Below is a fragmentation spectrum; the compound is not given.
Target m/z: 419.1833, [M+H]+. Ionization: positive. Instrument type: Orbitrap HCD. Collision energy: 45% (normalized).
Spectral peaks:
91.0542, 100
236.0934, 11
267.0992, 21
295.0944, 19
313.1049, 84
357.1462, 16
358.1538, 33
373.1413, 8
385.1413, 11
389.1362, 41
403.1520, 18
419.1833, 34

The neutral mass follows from [M+H]+ as 419.1833 - 1.0073 = 418.1760 Da.
formula_candidates=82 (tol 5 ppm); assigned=C22H22N6O3; error=+1.6 ppm; rdbe=15
Diagnostic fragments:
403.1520 C21H19N6O3+, loss of CH4
389.1362 C20H17N6O3+, loss of C2H6
385.1413 C21H17N6O2+, loss of CH6O
357.1462 C20H17N6O+, loss of C2H6O2
313.1049 C14H13N6O3+, loss of C8H10
295.0944 C14H11N6O2+, loss of C8H12O
267.0992 C13H11N6O+, loss of C9H12O2
236.0934 C13H10N5+, loss of C9H13NO3
91.0542 C7H7+, loss of C15H16N6O3; benzyl/tropylium
So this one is {4-[benzylamino]pteridin-2-yl}(3,4,5-trimethoxyphenyl)amine, C22H22N6O3, with SMILES COc1cc(Nc2nc(NCc3ccccc3)c3nccnc3n2)cc(OC)c1OC.
